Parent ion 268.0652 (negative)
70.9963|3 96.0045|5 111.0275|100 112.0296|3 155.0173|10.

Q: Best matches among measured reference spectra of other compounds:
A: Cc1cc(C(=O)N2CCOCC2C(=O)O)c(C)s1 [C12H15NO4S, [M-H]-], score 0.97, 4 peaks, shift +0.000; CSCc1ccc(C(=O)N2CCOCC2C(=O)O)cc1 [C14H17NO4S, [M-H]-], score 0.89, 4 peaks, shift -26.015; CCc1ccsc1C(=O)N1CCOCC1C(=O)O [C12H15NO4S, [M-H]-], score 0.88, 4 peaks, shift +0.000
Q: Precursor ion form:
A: [M-H]-
Q: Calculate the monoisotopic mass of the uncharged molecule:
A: 269.0722
Q: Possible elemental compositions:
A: C12H15NO4S (+1.1 ppm), C11H13FN3O2P (-1.7 ppm), C7H10F3N5O3 (-4.1 ppm), C9H13F2NO6 (+5.1 ppm), C8H15NO9 (-8.2 ppm); 23 CHNOPSFCl formulas within 10 ppm
Q: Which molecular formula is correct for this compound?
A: C12H15NO4S
Q: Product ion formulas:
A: 111.0275 C6H7S-; 96.0045 C5H4S-
Q: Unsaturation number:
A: 6
Q: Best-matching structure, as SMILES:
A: Cc1scc(C(=O)N2CCOCC2C(=O)O)c1C
Q: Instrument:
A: Bruker timsTOF Pro 2
Q: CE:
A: 40 eV
Q: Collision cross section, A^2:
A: 162.7
